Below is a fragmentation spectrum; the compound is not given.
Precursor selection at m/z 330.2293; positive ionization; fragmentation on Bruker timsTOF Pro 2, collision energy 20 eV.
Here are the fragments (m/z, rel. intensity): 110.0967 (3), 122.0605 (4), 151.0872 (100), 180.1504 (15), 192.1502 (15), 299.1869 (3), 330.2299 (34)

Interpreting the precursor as [M+H]+ gives M = 330.2293 - 1.0073, i.e. 329.2220 Da.
Mass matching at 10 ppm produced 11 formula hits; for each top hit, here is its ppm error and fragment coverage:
C18H27N5O +1.4 ppm, 100%
C15H28FN5O2 -2.1 ppm, 100%
C16H32N3O2P -3.6 ppm, 100%
Candidate C18H27N5O preferred (+1.4 ppm, RDBE 8); candidates such as C15H28FN5O2 achieve the same coverage only with more heteroatom kinds.
Peak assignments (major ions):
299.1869 C17H23N4O+, loss of methylamine (CH5N)
192.1502 C11H18N3+, loss of C7H10N2O
180.1504 C10H18N3+, loss of C8H10N2O
151.0872 C8H11N2O+, loss of C10H17N3
122.0605 C7H8NO+, loss of C11H20N4
Candidate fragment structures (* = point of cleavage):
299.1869 *CCCC(CNCc1cccc(OC)n1)C(*)c1ccnn1C
192.1502 *CC1CCCN(C)C1c1ccnn1C
180.1504 *C1CCCN(C)C1c1ccnn1C
151.0872 *CNCc1cccc(OC)n1
Solution: [(6-methoxypyridin-2-yl)methyl]({[(2R,3S)-1-methyl-2-(1-methyl-1H-pyrazol-5-yl)piperidin-3-yl]methyl})amine (C18H27N5O), SMILES COc1cccc(CNCC2CCCN(C)C2c2ccnn2C)n1.
